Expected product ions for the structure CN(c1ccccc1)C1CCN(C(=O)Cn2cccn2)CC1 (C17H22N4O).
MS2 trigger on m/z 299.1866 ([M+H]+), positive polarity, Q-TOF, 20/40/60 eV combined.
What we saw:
dominant [30-100%]: 81.0449 138.0669 192.1139 299.1869 | intermediate [5-30%]: 84.0809 93.0574 108.0811 120.0811
CCS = 163.0
